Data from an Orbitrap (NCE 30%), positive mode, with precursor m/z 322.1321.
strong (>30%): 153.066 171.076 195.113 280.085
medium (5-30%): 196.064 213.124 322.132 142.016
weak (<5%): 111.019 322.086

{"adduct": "[M+H]+", "neutral_losses": "C3H6 (propene) to 280.085", "formula": "C16H20ClN3O2", "smiles": "CCCOc1nn(CCC)cc1C(=O)Nc1ccccc1Cl"}
